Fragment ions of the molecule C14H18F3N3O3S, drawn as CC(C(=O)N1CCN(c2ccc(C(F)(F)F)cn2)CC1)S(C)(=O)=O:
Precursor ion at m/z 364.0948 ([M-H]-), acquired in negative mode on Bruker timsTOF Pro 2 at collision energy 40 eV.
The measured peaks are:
78.9862	546	CH3O2S-
107.0175	745	C3H7O2S-
114.0150	43
128.0300	75
161.0324	999	C6H4F3N2-
230.0914	979	C10H11F3N3-
Collision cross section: 181.4
